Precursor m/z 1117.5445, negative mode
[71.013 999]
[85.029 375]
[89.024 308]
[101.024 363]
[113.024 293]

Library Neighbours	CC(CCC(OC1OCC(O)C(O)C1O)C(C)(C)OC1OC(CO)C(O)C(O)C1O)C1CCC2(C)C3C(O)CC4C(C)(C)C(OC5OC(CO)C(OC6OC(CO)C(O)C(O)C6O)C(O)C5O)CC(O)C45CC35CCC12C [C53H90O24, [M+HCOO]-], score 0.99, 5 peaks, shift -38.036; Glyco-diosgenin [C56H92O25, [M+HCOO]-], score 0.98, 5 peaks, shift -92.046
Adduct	[M-H]-
Formula	C54H86O24
Smiles	C1(OC2OC(CO)C(O)C(O)C2O)C(OC2CCC3(C)C(CCC4(C)C3CC=C3C5CC(C)(C)CCC5(C(=O)OC5OC(CO)C(O)C(O)C5O)CCC34C)C2(C)C)OC(C(=O)O)C(OC2OC(CO)C(O)C(O)C2O)C1O
Reported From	Polyscias fruticosa
Instrument	Orbitrap ID-X
Collision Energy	NCE 60
